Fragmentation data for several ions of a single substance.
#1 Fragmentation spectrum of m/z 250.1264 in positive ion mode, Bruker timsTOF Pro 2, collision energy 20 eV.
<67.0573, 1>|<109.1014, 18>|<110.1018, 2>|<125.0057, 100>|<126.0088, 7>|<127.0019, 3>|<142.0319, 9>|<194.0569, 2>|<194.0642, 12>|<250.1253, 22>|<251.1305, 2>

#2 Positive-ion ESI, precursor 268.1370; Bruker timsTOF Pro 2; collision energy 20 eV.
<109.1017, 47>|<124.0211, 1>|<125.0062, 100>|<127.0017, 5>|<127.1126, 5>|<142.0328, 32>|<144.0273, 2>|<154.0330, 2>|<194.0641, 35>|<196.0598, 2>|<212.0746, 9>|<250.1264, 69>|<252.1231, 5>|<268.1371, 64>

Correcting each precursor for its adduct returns 267.1297 from 250.1264 as [M+H-H2O]+, 267.1297 from 268.1370 as [M+H]+.
1. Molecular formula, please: C14H21NO2S
2. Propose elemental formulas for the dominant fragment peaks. from the [M+H-H2O]+ precursor, 194.0642 C10H12NOS+; 142.0319 C6H8NOS+; 125.0057 C6H5OS+; 109.1014 C8H13+
3. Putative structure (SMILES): c1cc(C)sc1C(=O)NC1CC(C)(C)OC1(C)C
